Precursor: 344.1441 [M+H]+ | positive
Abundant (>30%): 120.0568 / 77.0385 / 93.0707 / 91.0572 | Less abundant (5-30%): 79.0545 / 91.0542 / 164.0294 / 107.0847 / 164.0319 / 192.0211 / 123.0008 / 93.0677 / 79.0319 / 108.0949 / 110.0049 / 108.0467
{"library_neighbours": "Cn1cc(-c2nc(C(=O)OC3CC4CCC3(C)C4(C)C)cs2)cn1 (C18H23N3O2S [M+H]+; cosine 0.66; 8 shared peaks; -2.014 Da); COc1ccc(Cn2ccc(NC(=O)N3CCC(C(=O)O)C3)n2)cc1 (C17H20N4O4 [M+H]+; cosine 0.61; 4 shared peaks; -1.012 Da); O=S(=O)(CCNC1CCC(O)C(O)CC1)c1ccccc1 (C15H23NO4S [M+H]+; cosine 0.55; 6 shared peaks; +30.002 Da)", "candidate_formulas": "C16H15F2N7 (+3.3 ppm), C18H21N3O2S (+4.0 ppm), C16H23FNO4P (+5.7 ppm), C12H26NO8P (-8.1 ppm); 56 CHNOPSFCl formulas within 10 ppm", "formula": "C18H21N3O2S", "precursor_ion": "C18H22N3O2S+", "smiles": "Cn1cc(-c2nc(C(=O)OCC3=CCC4CC3C4(C)C)cs2)cn1", "instrument": "Bruker timsTOF Pro 2", "collision_energy": "60 eV", "ccs": "270.6"}
